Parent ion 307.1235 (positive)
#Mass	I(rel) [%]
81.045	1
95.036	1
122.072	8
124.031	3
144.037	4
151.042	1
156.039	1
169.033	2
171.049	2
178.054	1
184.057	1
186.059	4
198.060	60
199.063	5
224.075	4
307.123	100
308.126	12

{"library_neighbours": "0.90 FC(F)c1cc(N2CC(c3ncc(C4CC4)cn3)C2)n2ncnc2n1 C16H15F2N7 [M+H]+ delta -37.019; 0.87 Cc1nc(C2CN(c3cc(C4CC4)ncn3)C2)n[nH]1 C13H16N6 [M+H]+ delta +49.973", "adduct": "[M+H]+", "candidate_formulas": "C13H23ClN2O2S (-2.1 ppm), C12H12F2N8 (+3.0 ppm), C8H18ClF3N6O (-6.7 ppm), C19H18N2S (-9.3 ppm); 44 CHNOPSFCl formulas within 10 ppm", "formula": "C12H12F2N8", "fragments": "224.075 C9H8F2N5+; 198.060 C7H6F2N5+; 122.072 C6H8N3+", "smiles": "Cc1nc(C2CN(c3cc(C(F)F)nc4ncnn34)C2)n[nH]1", "name": "3-{1-[5-(difluoromethyl)-[1,2,4]triazolo[1,5-a]pyrimidin-7-yl]azetidin-3-yl}-5-methyl-1H-1,2,4-triazole", "instrument": "Bruker timsTOF Pro 2", "collision_energy": "stepped 20/40/60 eV", "ccs": "170.7"}
